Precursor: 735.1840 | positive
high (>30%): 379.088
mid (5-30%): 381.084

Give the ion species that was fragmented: [2M+Na]+. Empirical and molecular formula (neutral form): C14H20N4O3S2. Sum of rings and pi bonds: 7. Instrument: Bruker timsTOF Pro 2. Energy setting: 40 eV. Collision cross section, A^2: 260.8.
